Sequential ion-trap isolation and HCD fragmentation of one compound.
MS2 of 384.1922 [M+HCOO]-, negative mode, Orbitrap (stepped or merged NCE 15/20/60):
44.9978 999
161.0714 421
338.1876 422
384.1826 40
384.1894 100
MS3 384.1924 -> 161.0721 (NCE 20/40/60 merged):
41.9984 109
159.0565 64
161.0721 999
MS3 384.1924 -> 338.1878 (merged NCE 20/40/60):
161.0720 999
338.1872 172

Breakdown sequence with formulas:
C21H26N3O4- -(C12H17NO3)-> C9H9N2O-
C21H26N3O4- -(CH2O2)-> C20H24N3O2-
- Formula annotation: C20H25N3O2
- Structure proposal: O=C(Nc1ccc2c(c1)C(=O)NCC2)NC1CC2CC1C1CCCC21
